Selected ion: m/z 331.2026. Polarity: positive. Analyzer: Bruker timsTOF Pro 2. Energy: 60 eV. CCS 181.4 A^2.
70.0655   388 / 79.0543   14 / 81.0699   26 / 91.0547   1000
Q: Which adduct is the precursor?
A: [M+H]+
Q: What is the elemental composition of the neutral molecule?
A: C19H26N2O3
Q: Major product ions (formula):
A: 91.0547 C7H7+; 70.0655 C4H8N+
Q: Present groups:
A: amide; alcohol; benzene ring; pyrrolidine
Q: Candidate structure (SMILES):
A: O=C(NCC1(CO)CCC1)C1CCCN1C(=O)Cc1ccccc1
Q: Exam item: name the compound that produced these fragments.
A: N-{[1-(hydroxymethyl)cyclobutyl]methyl}-1-(2-phenylacetyl)pyrrolidine-2-carboxamide
